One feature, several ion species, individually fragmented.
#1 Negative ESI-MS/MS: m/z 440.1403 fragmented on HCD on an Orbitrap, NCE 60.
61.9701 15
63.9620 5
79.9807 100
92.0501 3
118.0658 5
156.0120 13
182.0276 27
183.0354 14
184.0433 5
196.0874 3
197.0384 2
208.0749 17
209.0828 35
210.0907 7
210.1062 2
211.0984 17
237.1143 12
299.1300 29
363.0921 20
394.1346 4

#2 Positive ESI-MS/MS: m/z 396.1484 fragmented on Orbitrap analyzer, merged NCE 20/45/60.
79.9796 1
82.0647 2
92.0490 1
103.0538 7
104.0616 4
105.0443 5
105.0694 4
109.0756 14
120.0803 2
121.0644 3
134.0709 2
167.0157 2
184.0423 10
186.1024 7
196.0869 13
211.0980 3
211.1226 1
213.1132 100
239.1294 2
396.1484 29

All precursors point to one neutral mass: 395.1421 from 440.1403 as [M+HCOO]-, 395.1411 from 396.1484 as [M+H]+.
1. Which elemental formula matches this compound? C20H21N5O2S
2. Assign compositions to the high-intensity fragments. from the [M+H]+ precursor, 213.1132 C12H13N4+, 196.0869 C12H10N3+, 184.0423 C8H10NO2S+, 105.0694 C8H9+, 103.0538 C8H7+
3. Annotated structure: N(c1nc(-c2cccnc2)nc2c1CCC2)C(C)c1cccc(S(N)(=O)=O)c1
